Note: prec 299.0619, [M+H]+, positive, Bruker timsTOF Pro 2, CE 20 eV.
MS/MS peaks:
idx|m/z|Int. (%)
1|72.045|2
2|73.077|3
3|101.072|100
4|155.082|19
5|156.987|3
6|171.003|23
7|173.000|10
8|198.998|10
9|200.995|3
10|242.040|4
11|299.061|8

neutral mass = 298.0543
precursor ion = C13H16ClN2O2S+
formula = C13H15ClN2O2S
groups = amide; lactam; thioether; benzene ring; piperazine; aryl chloride
smiles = O=C1CN(C(=O)CCSc2ccccc2Cl)CCN1
